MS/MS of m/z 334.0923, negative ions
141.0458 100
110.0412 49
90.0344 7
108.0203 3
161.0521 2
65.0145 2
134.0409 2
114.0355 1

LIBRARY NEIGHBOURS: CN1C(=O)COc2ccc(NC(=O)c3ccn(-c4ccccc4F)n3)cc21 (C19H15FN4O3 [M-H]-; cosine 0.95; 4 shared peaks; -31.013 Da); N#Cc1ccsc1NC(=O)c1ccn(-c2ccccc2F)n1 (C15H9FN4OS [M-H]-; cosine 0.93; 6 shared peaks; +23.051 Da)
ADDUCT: [M-H]-
FORMULA: C15H12F3N5O
FRAGMENTS: 141.0458 C9H5N2-, 108.0203 C4H2N3O-
SMILES: O=C(Nc1cnn(CC(F)F)c1)c1ccn(-c2ccccc2F)n1
INSTRUMENT: Bruker timsTOF Pro 2
COLLISION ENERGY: 60 eV
CCS: 182.1
